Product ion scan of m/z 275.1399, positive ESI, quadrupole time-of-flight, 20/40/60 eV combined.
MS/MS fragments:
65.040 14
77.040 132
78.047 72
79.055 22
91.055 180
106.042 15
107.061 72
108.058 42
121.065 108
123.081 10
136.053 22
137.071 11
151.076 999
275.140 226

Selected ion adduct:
[M+H]+
If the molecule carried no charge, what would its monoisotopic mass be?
274.1317
Parent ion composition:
C15H19N2O3+
Identify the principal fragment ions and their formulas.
151.076 C9H11O2+; 121.065 C8H9O+; 107.061 C6H7N2+; 91.055 C7H7+; 77.040 C6H5+
What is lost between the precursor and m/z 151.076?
C6H8N2O
Which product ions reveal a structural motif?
91.055 = benzyl/tropylium, 77.040 = phenyl
Deduce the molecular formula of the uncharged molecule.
C15H18N2O3
RDB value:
8
Best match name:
(6-{[(3,5-dimethoxyphenyl)methyl]amino}pyridin-3-yl)methanol
Structure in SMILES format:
COc1cc(CNc2ccc(CO)cn2)cc(OC)c1
